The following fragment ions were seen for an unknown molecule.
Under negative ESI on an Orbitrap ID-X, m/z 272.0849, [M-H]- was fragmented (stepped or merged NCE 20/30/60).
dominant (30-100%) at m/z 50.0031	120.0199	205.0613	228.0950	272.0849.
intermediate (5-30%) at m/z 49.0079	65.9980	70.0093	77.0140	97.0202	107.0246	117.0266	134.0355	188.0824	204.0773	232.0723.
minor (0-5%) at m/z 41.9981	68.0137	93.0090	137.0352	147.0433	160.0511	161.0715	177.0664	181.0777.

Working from [M-H]-: M = 272.0849 + 1.0073 = 273.0922 Da.
We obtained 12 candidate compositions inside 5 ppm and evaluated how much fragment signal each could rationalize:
C9H15F4N3S -0.4 ppm, 46%
C11H13F2N3O3 -1.2 ppm, 96%
C14H12FN3O2 +3.0 ppm, 70%
C12H17FNO3P -3.0 ppm, 38%
C13H17ClFNO2 -3.7 ppm, 37%
Only C11H13F2N3O3 explains m/z 205.0613, assigning it to C10H9N2O3-; C14H12FN3O2 does not.
Top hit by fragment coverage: C11H13F2N3O3 [-1.2 ppm, RDBE 6]
Breaking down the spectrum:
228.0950 C10H12F2N3O-, loss of carbon dioxide (CO2)
205.0613 C10H9N2O3-, loss of CH3F2N
204.0773 C10H10N3O2-, loss of CH2F2O
120.0199 C5H2N3O-, loss of C6H10F2O2
50.0031 C3N-, loss of C8H12F2N2O3
With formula C11H13F2N3O3, the structure that explains the spectrum is O=C(O)C1CCCN(C(=O)c2cnn(C(F)F)c2)C1.
